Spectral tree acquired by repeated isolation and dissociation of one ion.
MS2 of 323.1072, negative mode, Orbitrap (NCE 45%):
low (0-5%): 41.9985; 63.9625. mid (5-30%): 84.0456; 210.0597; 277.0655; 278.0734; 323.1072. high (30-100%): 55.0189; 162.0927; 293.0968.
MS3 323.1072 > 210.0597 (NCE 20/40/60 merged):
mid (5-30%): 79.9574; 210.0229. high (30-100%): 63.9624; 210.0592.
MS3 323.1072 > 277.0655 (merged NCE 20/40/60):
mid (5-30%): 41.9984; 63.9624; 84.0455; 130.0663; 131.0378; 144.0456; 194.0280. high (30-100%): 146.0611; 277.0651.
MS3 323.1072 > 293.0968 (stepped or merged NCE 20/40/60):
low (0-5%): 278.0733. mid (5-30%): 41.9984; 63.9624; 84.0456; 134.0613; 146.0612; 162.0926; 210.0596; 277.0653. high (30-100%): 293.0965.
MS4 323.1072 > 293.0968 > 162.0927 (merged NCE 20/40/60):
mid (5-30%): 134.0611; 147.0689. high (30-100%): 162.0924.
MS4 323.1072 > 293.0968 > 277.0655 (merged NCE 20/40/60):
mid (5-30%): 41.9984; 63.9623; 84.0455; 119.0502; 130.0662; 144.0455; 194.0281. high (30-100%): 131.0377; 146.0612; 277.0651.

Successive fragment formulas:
C15H19N2O4S- -(C5H7NO2)-> C10H12NO2S-
C15H19N2O4S- -(C2H6O)-> C13H13N2O3S-
C15H19N2O4S- -(CH2O)-> C14H17N2O3S- -(CH4)-> C13H13N2O3S-
{"adduct": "[M-H]-", "formula": "C15H20N2O4S", "smiles": "C1OCC1(C)C(=O)NS(=O)(=O)c1ccc2c(c1)N(C)CCC2", "name": "3-methyl-N-[(1-methyl-1,2,3,4-tetrahydroquinolin-7-yl)sulfonyl]oxetane-3-carboxamide"}
